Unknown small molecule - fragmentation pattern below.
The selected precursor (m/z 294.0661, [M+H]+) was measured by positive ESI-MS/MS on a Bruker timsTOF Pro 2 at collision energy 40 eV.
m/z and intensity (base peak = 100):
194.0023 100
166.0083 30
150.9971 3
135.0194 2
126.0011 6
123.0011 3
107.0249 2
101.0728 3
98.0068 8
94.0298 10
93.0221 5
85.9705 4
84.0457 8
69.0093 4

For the [M+H]+ case the neutral comes to 294.0661 - 1.0073 = 293.0588 Da.
The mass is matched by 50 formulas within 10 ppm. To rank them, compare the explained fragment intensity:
C11H11N5O3S +1.9 ppm, 100%
C9H13FN3O5P +3.9 ppm, 100%
C11H8F5N3O +0.2 ppm, 96%
C6H11F4N5O2S +6.4 ppm, 95%
Result: C11H11N5O3S (+1.9 ppm, RDBE 9). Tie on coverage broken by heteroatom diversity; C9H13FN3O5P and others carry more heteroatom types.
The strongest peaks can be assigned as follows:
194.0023 C7H4N3O2S+, loss of C4H8N2O
166.0083 C6H4N3OS+, loss of C5H8N2O2
101.0728 C4H9N2O+, loss of C7H3N3O2S
94.0298 C5H4NO+, loss of C6H8N4O2S
84.0457 C4H6NO+, loss of C7H6N4O2S
69.0093 C2HN2O+, loss of C9H11N3O2S
Assign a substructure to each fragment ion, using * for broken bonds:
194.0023 *C(=O)Nc1nnc(-c2ccco2)s1
166.0083 *Nc1nnc(-c2ccco2)s1
101.0728 *NC1(C(N)=O)CC1
84.0457 *C1(C(N)=O)CC1
The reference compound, NC(=O)C1(NC(=O)Nc2nnc(-c3ccco3)s2)CC1, has the formula C11H11N5O3S.
